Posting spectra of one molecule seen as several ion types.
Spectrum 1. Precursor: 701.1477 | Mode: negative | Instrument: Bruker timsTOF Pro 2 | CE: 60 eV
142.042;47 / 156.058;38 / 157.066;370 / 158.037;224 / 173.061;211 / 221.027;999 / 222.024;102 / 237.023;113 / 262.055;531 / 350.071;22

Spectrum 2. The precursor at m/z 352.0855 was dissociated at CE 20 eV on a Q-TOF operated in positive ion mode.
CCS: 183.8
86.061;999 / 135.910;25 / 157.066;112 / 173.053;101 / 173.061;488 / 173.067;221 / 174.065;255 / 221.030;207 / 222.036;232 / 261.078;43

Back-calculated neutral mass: 351.0775 from 701.1477 as [2M-H]-, 351.0782 from 352.0855 as [M+H]+.
Question: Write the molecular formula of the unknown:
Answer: C16H17NO6S
Question: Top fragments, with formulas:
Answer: from the [2M-H]- precursor, 262.055 C13H12NO3S-; 222.024 C10H8NO3S-; 221.027 C11H9O3S-; 157.066 C11H9O-; 156.058 C11H8O-
Question: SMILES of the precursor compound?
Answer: O=C(O)C1COCCN1S(=O)(=O)c1ccc(OC)c2ccccc12
